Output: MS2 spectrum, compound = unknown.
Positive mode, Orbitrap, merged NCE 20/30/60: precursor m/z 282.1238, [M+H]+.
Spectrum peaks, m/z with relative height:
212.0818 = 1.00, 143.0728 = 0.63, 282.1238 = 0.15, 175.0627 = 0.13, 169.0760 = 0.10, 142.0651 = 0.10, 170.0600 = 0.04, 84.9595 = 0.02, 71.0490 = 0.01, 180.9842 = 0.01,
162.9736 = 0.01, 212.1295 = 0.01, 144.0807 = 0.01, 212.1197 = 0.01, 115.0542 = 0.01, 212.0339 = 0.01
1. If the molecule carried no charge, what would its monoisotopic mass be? 281.1164
2. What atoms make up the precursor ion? C16H16N3O2+
3. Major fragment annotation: 212.0818 C12H10N3O+, 143.0728 C10H9N+, 142.0651 C10H8N+
4. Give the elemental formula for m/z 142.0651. C10H8N+
5. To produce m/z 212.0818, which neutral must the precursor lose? C4H6O
6. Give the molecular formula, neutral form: C16H15N3O2
7. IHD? 11
8. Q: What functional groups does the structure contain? benzene ring, pyridine
9. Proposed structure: Cc1ccnc2ccc(-c3nc(C4CCCO4)no3)cc12
